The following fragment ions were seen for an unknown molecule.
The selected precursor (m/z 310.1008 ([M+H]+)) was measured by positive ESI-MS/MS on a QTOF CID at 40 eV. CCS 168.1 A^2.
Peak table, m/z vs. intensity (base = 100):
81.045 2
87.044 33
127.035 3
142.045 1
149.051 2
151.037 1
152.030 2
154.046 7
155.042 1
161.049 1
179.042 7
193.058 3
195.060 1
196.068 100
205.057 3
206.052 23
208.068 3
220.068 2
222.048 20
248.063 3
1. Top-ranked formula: C14H13F2N3O3
2. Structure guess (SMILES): O=C(Nc1cc(-c2c(F)cccc2F)[nH]n1)C1COCCO1
3. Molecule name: N-[5-(2,6-difluorophenyl)-1H-pyrazol-3-yl]-1,4-dioxane-2-carboxamide
